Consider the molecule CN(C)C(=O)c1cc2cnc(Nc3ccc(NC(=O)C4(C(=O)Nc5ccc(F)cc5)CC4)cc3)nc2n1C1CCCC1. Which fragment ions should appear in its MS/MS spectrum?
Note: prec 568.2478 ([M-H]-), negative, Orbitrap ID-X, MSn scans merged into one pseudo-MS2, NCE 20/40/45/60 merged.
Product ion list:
**Abundant [> 30 %]** 110.041 178.067 294.122
**Less abundant [5–30 %]** 90.035 187.062 319.094 321.110 363.156 363.193 389.172 568.246
**Low abundance [≤ 5 %]** 41.998 50.003 88.006 115.017 176.051 295.130 431.219
